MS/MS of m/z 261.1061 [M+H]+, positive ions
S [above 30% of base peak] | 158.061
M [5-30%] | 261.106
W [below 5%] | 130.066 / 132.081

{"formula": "C14H16N2OS", "precursor_ion": "C14H17N2OS+", "fragments": "158.061 C10H8NO+", "rdbe": "8", "smiles": "Cc1cccn2cc(C(=O)NCC3CSC3)cc12", "instrument": "Bruker timsTOF Pro 2", "collision_energy": "20 eV", "ccs": "162.0"}
